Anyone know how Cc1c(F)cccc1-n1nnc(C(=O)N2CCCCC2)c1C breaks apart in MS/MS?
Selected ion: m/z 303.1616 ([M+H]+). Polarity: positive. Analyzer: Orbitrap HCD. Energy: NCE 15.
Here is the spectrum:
69.0697(34)[C5H9+]  84.0806(42)[C5H10N+]  86.0963(5)[C5H12N+]  112.0755(99)[C6H10NO+]  162.0713(7)  164.0869(4)  176.0870(4)  190.0661(22)  192.0817(100)  247.1603(8)  275.1555(74)  303.1616(60)[C16H20FN4O+]
